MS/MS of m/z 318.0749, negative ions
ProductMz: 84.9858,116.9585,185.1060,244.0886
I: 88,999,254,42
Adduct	[M-H]-
Neutral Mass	319.0813
Formula	C15H17N3OS2
Smiles	O=C(CSc1nncs1)NCCC1Cc2ccccc2C1
Instrument	Bruker timsTOF Pro 2
Collision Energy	40 eV
Ccs	176.4
